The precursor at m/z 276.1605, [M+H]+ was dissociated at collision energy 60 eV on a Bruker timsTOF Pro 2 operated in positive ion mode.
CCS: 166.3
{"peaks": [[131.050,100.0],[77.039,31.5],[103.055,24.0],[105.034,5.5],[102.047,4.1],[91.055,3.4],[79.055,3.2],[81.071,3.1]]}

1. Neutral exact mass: 275.1521
2. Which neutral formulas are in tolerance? C16H21NO3 (+3.9 ppm), C10H22N5O2P (+7.7 ppm), C13H25NO3S (-8.3 ppm), C11H21F4NO2 (+8.7 ppm); 11 CHNOPSFCl formulas within 10 ppm
3. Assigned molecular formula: C16H21NO3
4. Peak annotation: 131.050 C9H7O+; 103.055 C8H7+; 77.039 C6H5+
5. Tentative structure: OCCC1(NCc2cc3ccccc3o2)CCOCC1
6. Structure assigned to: 2-(4-{[(1-benzofuran-2-yl)methyl]amino}oxan-4-yl)ethan-1-ol
